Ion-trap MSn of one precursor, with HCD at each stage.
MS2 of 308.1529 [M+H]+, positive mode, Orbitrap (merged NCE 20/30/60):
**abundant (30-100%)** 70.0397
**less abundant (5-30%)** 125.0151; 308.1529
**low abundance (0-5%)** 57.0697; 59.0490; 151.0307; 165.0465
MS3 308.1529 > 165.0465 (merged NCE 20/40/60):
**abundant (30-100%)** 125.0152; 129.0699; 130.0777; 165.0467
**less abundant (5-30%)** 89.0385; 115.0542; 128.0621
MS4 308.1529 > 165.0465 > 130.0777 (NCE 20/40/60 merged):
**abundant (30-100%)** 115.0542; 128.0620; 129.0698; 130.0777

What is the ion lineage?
C16H23ClN3O+ -(C6H13N3O)-> C10H10Cl+ -(Cl)-> C10H10+
Question: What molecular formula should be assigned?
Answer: C16H22ClN3O
Question: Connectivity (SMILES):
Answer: C(O)(CCc1ccc(Cl)cc1)(Cn1cncn1)C(C)(C)C
Question: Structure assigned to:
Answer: Tebuconazole
